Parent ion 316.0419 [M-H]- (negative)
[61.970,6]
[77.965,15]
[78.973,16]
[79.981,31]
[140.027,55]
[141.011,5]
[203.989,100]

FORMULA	C13H16ClNO4S
FRAGMENTS	203.989 C7H7ClNO2S-, 79.981 H2NO2S-, 78.973 HNO2S-, 77.965 NO2S-, 61.970 NOS-
SMILES	Cc1cc(Cl)ccc1S(=O)(=O)NCC1(C(=O)O)CCC1
INSTRUMENT	Orbitrap ID-X
COLLISION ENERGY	NCE 60%
